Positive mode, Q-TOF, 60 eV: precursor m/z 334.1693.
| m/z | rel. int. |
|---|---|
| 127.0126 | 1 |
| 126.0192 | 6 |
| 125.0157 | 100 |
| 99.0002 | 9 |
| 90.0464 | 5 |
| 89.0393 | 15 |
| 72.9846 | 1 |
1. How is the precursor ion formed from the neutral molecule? [M+H]+
2. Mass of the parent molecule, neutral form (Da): 333.1608
3. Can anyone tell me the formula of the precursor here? C18H25ClN3O+
4. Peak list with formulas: 125.0157 C7H6Cl+; 89.0393 C7H5+
5. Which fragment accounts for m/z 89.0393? C7H5+
6. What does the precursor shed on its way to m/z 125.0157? C11H19N3O
7. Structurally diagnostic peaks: 125.0157 = chlorobenzyl
8. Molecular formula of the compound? C18H24ClN3O
9. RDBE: 8
10. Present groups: amide; benzene ring; pyrazole; aryl chloride
11. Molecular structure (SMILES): CCC(CC)NC(=O)c1c(C)nn(Cc2ccccc2Cl)c1C
